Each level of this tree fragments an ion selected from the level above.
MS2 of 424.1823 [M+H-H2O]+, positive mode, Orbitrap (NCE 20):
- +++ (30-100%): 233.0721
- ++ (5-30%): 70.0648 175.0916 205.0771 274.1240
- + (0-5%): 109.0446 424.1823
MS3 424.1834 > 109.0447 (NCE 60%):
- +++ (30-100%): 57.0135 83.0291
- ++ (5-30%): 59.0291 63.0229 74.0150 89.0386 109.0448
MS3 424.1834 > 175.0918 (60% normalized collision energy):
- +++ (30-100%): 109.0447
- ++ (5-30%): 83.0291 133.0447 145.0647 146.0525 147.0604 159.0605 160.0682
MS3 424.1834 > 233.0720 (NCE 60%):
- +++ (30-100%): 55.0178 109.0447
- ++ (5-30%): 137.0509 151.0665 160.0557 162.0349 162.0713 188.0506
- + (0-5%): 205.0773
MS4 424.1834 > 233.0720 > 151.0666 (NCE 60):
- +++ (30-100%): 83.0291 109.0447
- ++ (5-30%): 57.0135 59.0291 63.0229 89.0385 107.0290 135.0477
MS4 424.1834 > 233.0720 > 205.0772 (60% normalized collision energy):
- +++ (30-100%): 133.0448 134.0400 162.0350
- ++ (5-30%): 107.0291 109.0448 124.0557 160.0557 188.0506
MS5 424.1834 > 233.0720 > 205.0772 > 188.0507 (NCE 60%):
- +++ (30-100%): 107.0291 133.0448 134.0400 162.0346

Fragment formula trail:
C24H24F2N3O2+ -(C17H18FN3O2)-> C7H6F+
C24H24F2N3O2+ -(C12H12FN3O2)-> C12H12F+
C24H24F2N3O2+ -(C12H14FN)-> C12H10FN2O2+ -(C4H2O2)-> C8H8FN2+
C24H24F2N3O2+ -(C12H14FN)-> C12H10FN2O2+ -(CO)-> C11H10FN2O+ -(H3N)-> C11H7FNO+
- Formula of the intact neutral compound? C24H25F2N3O3
- Compound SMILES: Cc1cc(-c2noc(CCC(=O)N3CCCC3CC(O)c3ccc(F)cc3)n2)ccc1F
